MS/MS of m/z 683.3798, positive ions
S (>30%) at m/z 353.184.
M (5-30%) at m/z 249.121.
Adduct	[2M+Na]+
Neutral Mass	330.1943
Formula	C19H26N2O3
Precursor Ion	C38H52N4NaO6+
Rdbe	8
Smiles	CCOC(=O)N1CCCC(C(=O)NC2CCC2c2ccccc2)C1
Name	ethyl 3-[(2-phenylcyclobutyl)carbamoyl]piperidine-1-carboxylate
Instrument	Bruker timsTOF Pro 2
Collision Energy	20/40/60 eV combined
Ccs	264.1
